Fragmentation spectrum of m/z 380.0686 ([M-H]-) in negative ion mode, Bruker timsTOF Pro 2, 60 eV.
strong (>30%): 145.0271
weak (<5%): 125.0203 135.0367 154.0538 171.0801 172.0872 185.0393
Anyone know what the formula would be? C17H14F3N3O2S
MS2 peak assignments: 172.0872 C10H10N3-, 145.0271 C7H4F3-
What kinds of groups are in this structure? sulfonamide, benzene ring, pyrazole, trifluoromethyl
Which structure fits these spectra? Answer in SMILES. Cc1ccccc1-c1cc(NS(=O)(=O)c2ccccc2C(F)(F)F)[nH]n1
Exam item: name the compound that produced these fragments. N-[3-(2-methylphenyl)-1H-pyrazol-5-yl]-2-(trifluoromethyl)benzene-1-sulfonamide
